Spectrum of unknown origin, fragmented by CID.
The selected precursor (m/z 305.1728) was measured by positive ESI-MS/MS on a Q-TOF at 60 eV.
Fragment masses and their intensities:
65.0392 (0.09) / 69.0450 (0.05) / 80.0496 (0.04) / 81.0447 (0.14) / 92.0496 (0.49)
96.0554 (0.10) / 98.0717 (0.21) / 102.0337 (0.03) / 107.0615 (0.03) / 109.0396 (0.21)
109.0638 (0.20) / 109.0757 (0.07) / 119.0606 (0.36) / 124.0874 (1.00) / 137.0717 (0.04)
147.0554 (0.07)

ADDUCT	[M+H]+
NEUTRAL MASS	304.1648
FRAGMENTS	124.0874 C6H10N3+; 119.0606 C7H7N2+; 109.0396 C5H5N2O+; 98.0717 C4H8N3+; 92.0496 C6H6N+
FORMULA	C14H20N6O2
GROUPS	amide; pyrazole
SMILES	CCc1nc(C(C)NC(=O)c2c[nH]nc2C2CCOC2)n[nH]1
